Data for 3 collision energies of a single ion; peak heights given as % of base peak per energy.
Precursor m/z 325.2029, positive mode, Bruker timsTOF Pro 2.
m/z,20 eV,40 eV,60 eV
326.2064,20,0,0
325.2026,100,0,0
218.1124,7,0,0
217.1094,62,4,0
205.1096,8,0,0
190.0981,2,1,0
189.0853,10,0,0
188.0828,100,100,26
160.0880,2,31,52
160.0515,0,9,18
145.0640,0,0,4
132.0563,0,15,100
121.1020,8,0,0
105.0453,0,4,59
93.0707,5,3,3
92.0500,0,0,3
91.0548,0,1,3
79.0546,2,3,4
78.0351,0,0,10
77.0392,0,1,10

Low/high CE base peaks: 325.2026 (C19H25N4O+) / 132.0563 (C7H6N3+).
1. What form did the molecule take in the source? [M+H]+
2. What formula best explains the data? C19H24N4O
3. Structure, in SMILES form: CCn1ncc2cc(C(=O)N3CC4(CCC4)C3C3CC3)c(C)nc21
